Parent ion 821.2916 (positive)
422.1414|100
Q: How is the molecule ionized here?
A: [2M+Na]+
Q: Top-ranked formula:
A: C20H19F2N5O2
Q: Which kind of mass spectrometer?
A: Bruker timsTOF Pro 2
Q: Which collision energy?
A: 60 eV
Q: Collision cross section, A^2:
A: 295.0
